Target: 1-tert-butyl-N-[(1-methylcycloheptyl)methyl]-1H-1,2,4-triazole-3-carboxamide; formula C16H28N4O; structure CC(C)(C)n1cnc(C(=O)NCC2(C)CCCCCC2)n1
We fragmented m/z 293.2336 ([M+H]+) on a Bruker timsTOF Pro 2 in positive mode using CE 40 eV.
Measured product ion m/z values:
strong (>30%): 96.020 [C3H2N3O+] 113.046 [C3H5N4O+]
medium (5-30%): 69.071 [C5H9+] 70.041 [C2H4N3+] 83.086 [C6H11+] 237.172 [C12H21N4O+]
weak (<5%): 95.036 [C3H3N4+]
CCS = 179.8
